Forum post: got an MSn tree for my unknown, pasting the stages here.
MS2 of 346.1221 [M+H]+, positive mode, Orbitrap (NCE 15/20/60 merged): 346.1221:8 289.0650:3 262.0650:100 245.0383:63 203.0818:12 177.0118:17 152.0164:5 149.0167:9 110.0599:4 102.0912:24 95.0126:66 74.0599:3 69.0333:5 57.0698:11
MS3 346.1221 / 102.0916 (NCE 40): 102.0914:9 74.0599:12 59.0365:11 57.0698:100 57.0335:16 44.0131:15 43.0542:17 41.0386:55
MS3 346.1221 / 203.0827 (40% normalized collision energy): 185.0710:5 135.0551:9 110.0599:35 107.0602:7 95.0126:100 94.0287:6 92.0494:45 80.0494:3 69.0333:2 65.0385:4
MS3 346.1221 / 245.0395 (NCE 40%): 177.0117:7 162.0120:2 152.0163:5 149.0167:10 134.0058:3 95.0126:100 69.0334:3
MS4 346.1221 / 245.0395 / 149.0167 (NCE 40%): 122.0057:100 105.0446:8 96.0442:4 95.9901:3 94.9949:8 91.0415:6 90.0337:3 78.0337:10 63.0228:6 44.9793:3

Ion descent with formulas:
C17H20N3O3S+, minus C12H8N2O2S gives C5H12NO+
C17H20N3O3S+, minus C6H9NOS gives C11H11N2O2+
C17H20N3O3S+, minus C5H11NO gives C12H9N2O2S+, minus C5H4O2 gives C7H5N2S+
formula: C17H19N3O3S
smiles: CCCCC(=O)NC(=S)Nc1cccc(NC(=O)c2ccco2)c1
